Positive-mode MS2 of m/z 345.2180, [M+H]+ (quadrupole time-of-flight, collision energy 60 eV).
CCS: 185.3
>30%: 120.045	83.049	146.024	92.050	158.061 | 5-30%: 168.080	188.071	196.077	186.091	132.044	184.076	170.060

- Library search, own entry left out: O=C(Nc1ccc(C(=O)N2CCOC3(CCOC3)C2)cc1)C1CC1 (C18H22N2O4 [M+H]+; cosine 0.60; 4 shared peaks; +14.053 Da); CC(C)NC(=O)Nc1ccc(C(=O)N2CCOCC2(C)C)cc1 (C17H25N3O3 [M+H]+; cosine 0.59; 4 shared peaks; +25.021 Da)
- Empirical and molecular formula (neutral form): C20H28N2O3
- Which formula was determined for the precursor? C20H29N2O3+
- Total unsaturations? 8
- Detected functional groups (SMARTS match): amide, benzene ring
- SMILES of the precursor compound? CN(C(=O)c1ccccc1NC(=O)C1CCOCC1)C1CCCCC1
